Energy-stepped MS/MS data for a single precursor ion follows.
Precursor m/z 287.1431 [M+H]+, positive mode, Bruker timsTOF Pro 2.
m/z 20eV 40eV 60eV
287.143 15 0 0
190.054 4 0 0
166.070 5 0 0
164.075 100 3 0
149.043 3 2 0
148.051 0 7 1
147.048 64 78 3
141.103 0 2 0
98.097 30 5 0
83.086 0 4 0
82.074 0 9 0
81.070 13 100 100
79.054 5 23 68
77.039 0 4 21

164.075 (C6H14NO2S+) is most intense at low collision energy but is overtaken by 81.070 (C6H9+) at high collision energy.
Main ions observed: 164.075 C6H14NO2S+, 147.048 C6H11O2S+, 98.097 C6H12N+, 81.070 C6H9+, 79.054 C6H7+, 77.039 C6H5+. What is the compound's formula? C13H22N2O3S. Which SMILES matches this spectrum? C#CC(NC(=O)NCC1CCS(=O)(=O)CC1)C(C)C. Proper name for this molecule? 1-[(1,1-dioxo-1lambda6-thian-4-yl)methyl]-3-(4-methylpent-1-yn-3-yl)urea.
